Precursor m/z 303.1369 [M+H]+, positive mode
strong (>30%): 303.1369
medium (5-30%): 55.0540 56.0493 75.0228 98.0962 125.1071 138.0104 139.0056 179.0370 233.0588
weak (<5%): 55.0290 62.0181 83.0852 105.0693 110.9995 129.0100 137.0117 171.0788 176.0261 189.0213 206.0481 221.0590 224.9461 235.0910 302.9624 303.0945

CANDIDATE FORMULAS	C12H24ClFO5 (0.0 ppm), C11H24F2N2OS2 (-0.6 ppm), C16H19ClN4 (-0.7 ppm), C21H18O2 (-3.5 ppm), C19H17F3 (+4.6 ppm); 19 CHNOPSFCl formulas within 5 ppm
FORMULA	C21H18O2
FRAGMENTS	233.0588 C16H9O2+, 75.0228 C6H3+, 55.0540 C4H7+
SMILES	c1ccc(C(=O)C2C3C=CC(C3)C2C(=O)c2ccccc2)cc1
INSTRUMENT	Orbitrap ID-X, MSn scans merged into one pseudo-MS2
COLLISION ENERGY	NCE 20/40/60 merged
